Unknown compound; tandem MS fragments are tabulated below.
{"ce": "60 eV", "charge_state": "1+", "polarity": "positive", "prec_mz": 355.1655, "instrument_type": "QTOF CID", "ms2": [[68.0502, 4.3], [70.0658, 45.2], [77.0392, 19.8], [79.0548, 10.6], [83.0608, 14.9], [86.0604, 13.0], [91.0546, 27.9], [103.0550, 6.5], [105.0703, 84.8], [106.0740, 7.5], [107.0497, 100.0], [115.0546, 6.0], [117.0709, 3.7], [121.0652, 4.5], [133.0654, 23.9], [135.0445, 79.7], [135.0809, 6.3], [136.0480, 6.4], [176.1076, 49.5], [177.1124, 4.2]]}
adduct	[M+H]+
formula	C20H22N2O4
name	4-{[2-(2,3,4,5-tetrahydro-1,4-benzoxazepin-4-yl)propanamido]methyl}benzoic acid
smiles	CC(C(=O)NCc1ccc(C(=O)O)cc1)N1CCOc2ccccc2C1
